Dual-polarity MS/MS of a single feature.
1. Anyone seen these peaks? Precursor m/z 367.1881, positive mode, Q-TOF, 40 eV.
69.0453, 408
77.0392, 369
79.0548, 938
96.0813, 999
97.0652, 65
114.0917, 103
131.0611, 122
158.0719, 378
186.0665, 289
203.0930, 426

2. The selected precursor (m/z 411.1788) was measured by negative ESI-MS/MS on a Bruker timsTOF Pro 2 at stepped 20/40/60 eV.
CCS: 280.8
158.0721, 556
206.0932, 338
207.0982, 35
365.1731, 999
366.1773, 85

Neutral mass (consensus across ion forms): 366.1808 from 367.1881 as [M+H]+, 366.1806 from 411.1788 as [M+HCOO]-
FORMULA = C19H22N6O2
FRAGMENTS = from the [M+H]+ precursor, 203.0930 C10H11N4O+; 158.0719 C9H8N3+; 96.0813 C6H10N+; 79.0548 C6H7+; 69.0453 C3H5N2+
SMILES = O=C(Cc1ccc(-n2cnnc2)cc1)NC1CC(Cn2cccn2)CC1O
